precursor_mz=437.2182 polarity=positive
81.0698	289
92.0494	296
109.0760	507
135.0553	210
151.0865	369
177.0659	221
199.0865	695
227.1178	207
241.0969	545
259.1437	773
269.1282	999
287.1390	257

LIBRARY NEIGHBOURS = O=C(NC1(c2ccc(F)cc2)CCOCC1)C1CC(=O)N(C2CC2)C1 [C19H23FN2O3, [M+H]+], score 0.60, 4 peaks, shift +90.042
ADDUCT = [M+H]+
NEUTRAL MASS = 436.2111
FORMULA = C24H28N4O4
SMILES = CC(=O)Nc1cccc(NC(=O)C2CCC(C(=O)Nc3cccc(NC(C)=O)c3)CC2)c1
INSTRUMENT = Orbitrap ID-X, MSn scans merged into one pseudo-MS2
COLLISION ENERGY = stepped or merged NCE 15/20/40/60
